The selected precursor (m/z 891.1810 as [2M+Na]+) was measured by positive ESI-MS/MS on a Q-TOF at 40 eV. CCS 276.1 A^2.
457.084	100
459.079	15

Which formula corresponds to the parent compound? C19H23BrN4O3
